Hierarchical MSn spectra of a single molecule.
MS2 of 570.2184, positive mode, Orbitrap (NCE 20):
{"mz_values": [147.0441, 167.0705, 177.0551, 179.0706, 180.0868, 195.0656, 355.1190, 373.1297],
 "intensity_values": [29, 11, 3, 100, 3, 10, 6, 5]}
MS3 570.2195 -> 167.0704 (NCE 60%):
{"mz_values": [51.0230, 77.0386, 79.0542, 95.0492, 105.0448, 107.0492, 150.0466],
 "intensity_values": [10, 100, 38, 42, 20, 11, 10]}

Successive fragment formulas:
C26H36NO13+ -(C17H25NO10)-> C9H11O3+
1. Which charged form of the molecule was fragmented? [M+NH4]+
2. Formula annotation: C26H32O13
3. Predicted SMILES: COc1cc(C2OCC3(O)C(c4ccc(OC5OC(CO)C(O)C(O)C5O)c(OC)c4)OCC23O)ccc1O
4. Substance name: Prinsepiol-4-O-Beta-D-Glucopyranoside
5. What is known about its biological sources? Valeriana prionophylla, Valeriana officinalis
